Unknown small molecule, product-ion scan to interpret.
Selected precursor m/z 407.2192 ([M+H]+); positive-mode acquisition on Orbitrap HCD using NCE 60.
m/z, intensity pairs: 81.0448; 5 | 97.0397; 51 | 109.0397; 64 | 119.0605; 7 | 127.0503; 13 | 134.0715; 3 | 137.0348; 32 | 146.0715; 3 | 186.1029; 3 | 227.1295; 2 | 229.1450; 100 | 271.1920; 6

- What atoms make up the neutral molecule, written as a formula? C22H26N6O2
- What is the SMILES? CC(C)n1c(N2CC3CN(C(=O)Cn4ncccc4=O)CC3C2)nc2ccccc21
